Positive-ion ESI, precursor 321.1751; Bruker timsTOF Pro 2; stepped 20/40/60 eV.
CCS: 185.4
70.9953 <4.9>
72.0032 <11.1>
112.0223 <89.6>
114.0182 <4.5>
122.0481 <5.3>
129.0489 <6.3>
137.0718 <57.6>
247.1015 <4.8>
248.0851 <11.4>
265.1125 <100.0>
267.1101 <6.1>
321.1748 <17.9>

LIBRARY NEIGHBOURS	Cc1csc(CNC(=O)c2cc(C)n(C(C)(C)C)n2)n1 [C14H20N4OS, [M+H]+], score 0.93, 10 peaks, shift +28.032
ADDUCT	[M+H]+
CANDIDATE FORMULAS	C13H25FN4O2S (-1.3 ppm), C16H24N4OS (+2.3 ppm), C15H26ClFN2O2 (+3.6 ppm), C14H26FN2O3P (+4.1 ppm); 27 CHNOPSFCl formulas within 10 ppm
FORMULA	C16H24N4OS
FRAGMENTS	265.1125 C12H17N4OS+, 248.0851 C12H14N3OS+, 137.0718 C7H9N2O+, 129.0489 C5H9N2S+, 112.0223 C5H6NS+
GROUPS	amide; pyrazole; thiazole
SMILES	Cc1csc(CNC(=O)c2cc(C(C)C)n(C(C)(C)C)n2)n1
NAME	1-tert-butyl-N-[(4-methyl-1,3-thiazol-2-yl)methyl]-5-(propan-2-yl)-1H-pyrazole-3-carboxamide
